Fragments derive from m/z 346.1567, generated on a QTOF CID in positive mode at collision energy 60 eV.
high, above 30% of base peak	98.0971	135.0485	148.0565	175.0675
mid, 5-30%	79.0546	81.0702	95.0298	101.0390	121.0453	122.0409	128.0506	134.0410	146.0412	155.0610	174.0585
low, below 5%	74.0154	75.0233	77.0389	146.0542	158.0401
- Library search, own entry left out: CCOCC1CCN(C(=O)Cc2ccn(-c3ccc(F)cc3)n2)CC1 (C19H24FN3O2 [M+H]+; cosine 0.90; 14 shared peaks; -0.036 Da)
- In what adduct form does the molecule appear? [M+H]+
- Formulas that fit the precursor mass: C18H20FN3O3 (+1.6 ppm), C16H22F3N3S (+2.2 ppm), C21H19N3O2 (+4.9 ppm), C11H25FN3O6P (+8.5 ppm); 59 CHNOPSFCl formulas within 10 ppm
- What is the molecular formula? C18H20FN3O3
- SMILES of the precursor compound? O=C(Cc1ccn(-c2ccc(F)cc2)n1)NC1(C(=O)O)CCCCC1
